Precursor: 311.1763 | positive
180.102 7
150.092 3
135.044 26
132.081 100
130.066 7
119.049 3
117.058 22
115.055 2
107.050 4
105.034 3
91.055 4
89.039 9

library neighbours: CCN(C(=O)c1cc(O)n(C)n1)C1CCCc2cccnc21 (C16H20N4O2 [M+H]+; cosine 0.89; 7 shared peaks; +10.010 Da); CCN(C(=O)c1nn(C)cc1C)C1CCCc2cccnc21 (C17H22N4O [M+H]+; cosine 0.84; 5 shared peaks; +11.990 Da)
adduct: [M+H]+
candidate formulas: C11H24ClFN6O (+2.0 ppm), C19H22N2O2 (+2.9 ppm), C16H26ClF3 (+4.9 ppm), C15H28ClFO3 (-6.7 ppm); 25 CHNOPSFCl formulas within 10 ppm
formula: C19H22N2O2
fragments: 135.044 C8H7O2+, 132.081 C9H10N+, 117.058 C8H7N+
smiles: c1ccc2c(n1)C(N(CC)C(=O)c1cccc(CO)c1)CCC2
instrument: Bruker timsTOF Pro 2
collision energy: 40 eV
ccs: 176.3
